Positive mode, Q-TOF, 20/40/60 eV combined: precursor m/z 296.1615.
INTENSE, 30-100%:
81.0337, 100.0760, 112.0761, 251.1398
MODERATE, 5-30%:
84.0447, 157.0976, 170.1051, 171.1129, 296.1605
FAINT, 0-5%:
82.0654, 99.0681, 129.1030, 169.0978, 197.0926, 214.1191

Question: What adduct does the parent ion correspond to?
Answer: [M+H]+
Question: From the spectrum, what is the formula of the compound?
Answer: C14H21N3O4
Question: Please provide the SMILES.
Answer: CN(Cc1ccco1)C(=O)CN1CCOC(C)C1C(N)=O
